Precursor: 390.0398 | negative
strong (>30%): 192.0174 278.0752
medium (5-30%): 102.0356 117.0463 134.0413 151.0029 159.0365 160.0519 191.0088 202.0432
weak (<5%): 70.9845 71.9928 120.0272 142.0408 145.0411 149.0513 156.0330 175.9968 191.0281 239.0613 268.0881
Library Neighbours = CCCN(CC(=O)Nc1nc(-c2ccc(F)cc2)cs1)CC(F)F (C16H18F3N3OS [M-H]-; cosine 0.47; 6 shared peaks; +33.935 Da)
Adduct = [M-H]-
Formula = C17H14FN3O3S2
Rdbe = 12
Smiles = CS(=O)(=O)Nc1ccccc1C(=O)Nc1nc(-c2cccc(F)c2)cs1
Instrument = Bruker timsTOF Pro 2
Collision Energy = 60 eV
Ccs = 187.9
